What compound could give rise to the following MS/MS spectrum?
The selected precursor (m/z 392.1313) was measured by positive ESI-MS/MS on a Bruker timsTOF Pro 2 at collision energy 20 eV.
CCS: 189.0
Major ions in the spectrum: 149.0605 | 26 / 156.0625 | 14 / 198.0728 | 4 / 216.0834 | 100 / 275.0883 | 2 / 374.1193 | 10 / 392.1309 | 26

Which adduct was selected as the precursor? [M+H]+
What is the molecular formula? C20H19F2NO5
Structure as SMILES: C(=O)(Cc1ccc2c(c1)OCCO2)N(CCC(=O)O)Cc1cccc(F)c1F
